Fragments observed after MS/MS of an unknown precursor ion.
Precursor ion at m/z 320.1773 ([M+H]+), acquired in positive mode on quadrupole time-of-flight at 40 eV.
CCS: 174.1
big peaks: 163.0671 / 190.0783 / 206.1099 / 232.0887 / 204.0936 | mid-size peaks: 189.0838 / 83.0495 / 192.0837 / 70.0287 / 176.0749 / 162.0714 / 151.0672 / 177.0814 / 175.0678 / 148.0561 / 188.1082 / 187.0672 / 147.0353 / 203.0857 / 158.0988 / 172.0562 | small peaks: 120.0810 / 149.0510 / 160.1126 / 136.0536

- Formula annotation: C17H22FN3O2
- Identify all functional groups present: amide; methoxy; aniline nitrogen; nitrile; benzene ring; piperazine; aryl fluoride
- Compound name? 2-fluoro-6-[4-(3-methoxy-3-methylbutanoyl)piperazin-1-yl]benzonitrile
- Tentative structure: C1CN(c2cccc(F)c2C#N)CCN1C(=O)CC(C)(C)OC
